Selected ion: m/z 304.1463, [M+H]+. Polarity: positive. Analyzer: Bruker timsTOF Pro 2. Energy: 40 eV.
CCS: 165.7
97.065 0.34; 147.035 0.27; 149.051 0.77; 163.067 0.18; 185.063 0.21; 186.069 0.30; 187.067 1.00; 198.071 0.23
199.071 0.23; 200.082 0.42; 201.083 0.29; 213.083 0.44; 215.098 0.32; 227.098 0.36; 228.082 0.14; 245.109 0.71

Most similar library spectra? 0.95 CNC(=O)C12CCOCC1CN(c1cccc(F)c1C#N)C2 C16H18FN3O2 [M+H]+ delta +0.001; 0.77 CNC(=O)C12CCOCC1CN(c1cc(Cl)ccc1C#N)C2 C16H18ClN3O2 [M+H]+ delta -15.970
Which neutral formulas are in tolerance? C16H18FN3O2 (+2.4 ppm), C16H21N3OS (-5.0 ppm), C9H23F2N5S2 (+9.0 ppm); 27 CHNOPSFCl formulas within 10 ppm
Predicted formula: C16H18FN3O2
Proposed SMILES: CNC(=O)C12CCOCC1CN(c1ccc(F)cc1C#N)C2
